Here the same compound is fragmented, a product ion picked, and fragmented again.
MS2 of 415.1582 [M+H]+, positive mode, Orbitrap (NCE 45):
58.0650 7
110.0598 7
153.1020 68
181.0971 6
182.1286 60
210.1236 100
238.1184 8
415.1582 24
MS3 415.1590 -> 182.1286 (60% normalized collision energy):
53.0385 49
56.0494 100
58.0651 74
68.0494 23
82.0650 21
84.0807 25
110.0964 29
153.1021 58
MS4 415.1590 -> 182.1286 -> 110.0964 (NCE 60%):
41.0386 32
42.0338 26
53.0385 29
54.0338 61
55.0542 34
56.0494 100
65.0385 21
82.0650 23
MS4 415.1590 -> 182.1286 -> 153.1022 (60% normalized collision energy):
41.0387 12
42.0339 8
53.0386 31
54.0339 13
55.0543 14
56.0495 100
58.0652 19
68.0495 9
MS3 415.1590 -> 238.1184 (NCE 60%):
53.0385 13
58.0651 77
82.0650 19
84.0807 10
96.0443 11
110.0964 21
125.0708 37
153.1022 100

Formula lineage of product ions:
C18H22F3N4O4+ -(C9H6F3NO3)-> C9H16N3O+ -(C2H4N2O)-> C7H12N+
C18H22F3N4O4+ -(C9H6F3NO3)-> C9H16N3O+ -(CH3N)-> C8H13N2O+
C18H22F3N4O4+ -(C7H6F3NO)-> C11H16N3O3+
Which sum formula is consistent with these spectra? C18H21F3N4O4
Compound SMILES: CCN1CCC2(CC1)NC(=O)N(CC(=O)Nc1ccc(OC(F)(F)F)cc1)C2=O
